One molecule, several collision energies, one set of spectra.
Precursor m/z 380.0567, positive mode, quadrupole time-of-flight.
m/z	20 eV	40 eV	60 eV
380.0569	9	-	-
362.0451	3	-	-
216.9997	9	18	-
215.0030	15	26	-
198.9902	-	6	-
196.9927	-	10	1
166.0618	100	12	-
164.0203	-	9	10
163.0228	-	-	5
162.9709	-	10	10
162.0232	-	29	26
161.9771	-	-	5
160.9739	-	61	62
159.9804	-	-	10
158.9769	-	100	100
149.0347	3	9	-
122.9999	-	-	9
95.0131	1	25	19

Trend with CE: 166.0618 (C7H8N3O2+) dominant early, 158.9769 (C7H5Cl2+) dominant late.
{"adduct": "[M+H]+", "formula": "C17H15Cl2N3O3", "smiles": "O=C(CCCc1ccc(Cl)c(Cl)c1)NCc1noc(-c2ccco2)n1", "name": "4-(3,4-dichlorophenyl)-N-{[5-(furan-2-yl)-1,2,4-oxadiazol-3-yl]methyl}butanamide"}
